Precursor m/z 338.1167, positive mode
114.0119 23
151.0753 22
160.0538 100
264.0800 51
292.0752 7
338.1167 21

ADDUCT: [M+H]+
CANDIDATE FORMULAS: C15H19N3O4S (-0.6 ppm), C16H12FN7O (+2.0 ppm), C9H20N7O3PS (+2.5 ppm), C10H19F4N3O3S (+3.3 ppm); 36 CHNOPSFCl formulas within 5 ppm
FORMULA: C15H19N3O4S
RDBE: 8
SMILES: CCOCc1nnc(NC(=O)Cc2ccc(OC)c(OC)c2)s1
INSTRUMENT: Orbitrap ID-X
COLLISION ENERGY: 20% (normalized)
